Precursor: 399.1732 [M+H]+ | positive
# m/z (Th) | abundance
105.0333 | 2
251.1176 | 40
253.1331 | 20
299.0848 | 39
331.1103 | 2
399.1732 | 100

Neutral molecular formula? C22H26N2O3S. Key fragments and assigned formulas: 299.0848 C16H15N2O2S+; 253.1331 C16H17N2O+; 251.1176 C16H15N2O+. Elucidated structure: O=C(c1ccccc1)N1CCCc2ccc(NS(=O)(=O)C3CCCCC3)cc21. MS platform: Orbitrap ID-X. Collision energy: NCE 20%.
